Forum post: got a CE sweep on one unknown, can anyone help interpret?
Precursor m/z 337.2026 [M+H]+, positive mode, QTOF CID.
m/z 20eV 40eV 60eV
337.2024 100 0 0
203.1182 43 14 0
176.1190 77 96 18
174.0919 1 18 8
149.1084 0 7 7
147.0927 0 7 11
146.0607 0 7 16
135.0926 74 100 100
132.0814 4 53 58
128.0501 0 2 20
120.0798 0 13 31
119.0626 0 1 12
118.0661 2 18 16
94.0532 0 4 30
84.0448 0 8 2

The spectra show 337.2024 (C20H25N4O+) as the strongest signal at low energy, with 135.0926 (C8H11N2+) taking its place at high energy.
Fragments: 203.1182 C12H15N2O+; 176.1190 C10H14N3+; 174.0919 C11H12NO+; 147.0927 C9H11N2+; 146.0607 C9H8NO+; 135.0926 C8H11N2+; 132.0814 C9H10N+; 128.0501 C9H6N+
Formula: C20H24N4O
Smiles: O=C(CCN1CCc2c(ncn2C2CC2)C1)N1CCc2ccccc21
Name: 3-{1-cyclopropyl-1H,4H,5H,6H,7H-imidazo[4,5-c]pyridin-5-yl}-1-(2,3-dihydro-1H-indol-1-yl)propan-1-one
